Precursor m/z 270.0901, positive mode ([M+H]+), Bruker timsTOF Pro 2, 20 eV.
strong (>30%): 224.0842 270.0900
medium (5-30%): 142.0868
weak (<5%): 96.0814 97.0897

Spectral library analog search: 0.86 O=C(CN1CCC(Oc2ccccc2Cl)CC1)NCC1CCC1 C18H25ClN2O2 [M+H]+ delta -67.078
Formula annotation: C13H16ClNO3
Looking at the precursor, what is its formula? C13H17ClNO3+
Determine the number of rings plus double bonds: 6
Connectivity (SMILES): O=C(O)C1CCCN1CCOc1ccc(Cl)cc1
